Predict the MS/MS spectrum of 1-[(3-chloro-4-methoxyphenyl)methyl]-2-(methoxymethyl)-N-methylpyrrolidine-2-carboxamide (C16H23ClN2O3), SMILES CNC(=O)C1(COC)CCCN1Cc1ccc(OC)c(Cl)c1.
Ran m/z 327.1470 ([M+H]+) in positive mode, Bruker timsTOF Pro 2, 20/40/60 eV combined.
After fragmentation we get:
77.0389	7	C6H5+
105.0339	7	C7H5O+
155.0264	100	C8H8ClO+
268.1108	3	C14H19ClNO2+
327.1486	6	C16H24ClN2O3+
Ion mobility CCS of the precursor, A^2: 179.3
